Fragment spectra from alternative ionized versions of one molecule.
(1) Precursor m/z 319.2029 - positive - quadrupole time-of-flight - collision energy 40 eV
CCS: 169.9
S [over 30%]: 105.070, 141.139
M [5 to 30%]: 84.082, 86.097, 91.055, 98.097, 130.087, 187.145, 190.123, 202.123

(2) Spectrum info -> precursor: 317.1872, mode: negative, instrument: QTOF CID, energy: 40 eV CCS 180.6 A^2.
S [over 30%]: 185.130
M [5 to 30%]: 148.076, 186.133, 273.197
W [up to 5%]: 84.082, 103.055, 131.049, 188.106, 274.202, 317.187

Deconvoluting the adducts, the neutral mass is 318.1956 from 319.2029 as [M+H]+; 318.1945 from 317.1872 as [M-H]-.
FORMULA: C18H26N2O3
FRAGMENTS: from the [M+H]+ precursor, 202.123 C13H16NO+; 187.145 C9H19N2O2+; 141.139 C8H17N2+; 105.070 C8H9+; 84.082 C5H10N+
SMILES: CCC(C(=O)O)N1CCCN(C(=O)CCc2ccccc2)CC1
NAME: 2-[4-(3-phenylpropanoyl)-1,4-diazepan-1-yl]butanoic acid
